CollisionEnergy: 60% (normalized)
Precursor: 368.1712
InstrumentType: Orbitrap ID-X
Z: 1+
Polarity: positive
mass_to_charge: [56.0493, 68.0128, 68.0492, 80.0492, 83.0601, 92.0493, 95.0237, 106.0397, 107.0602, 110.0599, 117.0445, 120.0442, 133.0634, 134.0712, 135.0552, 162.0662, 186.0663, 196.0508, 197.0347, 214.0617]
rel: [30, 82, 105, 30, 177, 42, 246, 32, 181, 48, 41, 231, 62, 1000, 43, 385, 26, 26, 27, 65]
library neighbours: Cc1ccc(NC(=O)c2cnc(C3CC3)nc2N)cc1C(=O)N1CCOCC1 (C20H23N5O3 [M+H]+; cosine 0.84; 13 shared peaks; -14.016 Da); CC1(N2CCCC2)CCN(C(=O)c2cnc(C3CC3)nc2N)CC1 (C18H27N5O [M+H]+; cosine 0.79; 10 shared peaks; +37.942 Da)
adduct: [M+H]+
formula: C19H21N5O3
smiles: c1(N)nc(C2CC2)ncc1C(=O)Nc1cccc(C(=O)N2CCOCC2)c1
